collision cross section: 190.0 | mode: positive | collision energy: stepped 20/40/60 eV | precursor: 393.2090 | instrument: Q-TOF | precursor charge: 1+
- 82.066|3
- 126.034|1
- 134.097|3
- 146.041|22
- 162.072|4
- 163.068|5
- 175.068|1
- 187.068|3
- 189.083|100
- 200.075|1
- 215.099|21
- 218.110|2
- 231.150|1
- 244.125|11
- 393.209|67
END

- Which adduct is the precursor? [M+H]+
- Based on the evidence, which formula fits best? C23H25FN4O
- Functional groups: amide, tertiary amine, aniline nitrogen, benzene ring, pyridine, piperazine, aryl fluoride
- Connectivity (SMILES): Cc1cccc(C)c1NC(=O)CN1CCN(c2ccc3ccc(F)cc3n2)CC1
